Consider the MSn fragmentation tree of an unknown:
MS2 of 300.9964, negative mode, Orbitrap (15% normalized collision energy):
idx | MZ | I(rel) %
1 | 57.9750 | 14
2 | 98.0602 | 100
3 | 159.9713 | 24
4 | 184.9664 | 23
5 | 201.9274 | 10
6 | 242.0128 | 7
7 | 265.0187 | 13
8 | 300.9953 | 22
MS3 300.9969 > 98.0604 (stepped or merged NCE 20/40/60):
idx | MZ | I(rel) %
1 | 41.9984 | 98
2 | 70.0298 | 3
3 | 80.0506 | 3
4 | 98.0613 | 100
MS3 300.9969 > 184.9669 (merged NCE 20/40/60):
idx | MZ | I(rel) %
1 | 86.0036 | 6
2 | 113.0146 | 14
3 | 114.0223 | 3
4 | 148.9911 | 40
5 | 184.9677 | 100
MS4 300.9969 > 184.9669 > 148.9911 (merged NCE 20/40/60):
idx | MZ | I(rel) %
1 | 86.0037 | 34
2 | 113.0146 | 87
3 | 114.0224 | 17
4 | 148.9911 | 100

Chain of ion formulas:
C12H11Cl2N2OS- -(C7H3Cl2NS)-> C5H8NO-
ADDUCT: [M-H]-
FORMULA: C12H12Cl2N2OS
SMILES: O=C(NC(=S)Nc1ccc(Cl)cc1Cl)C1CCC1
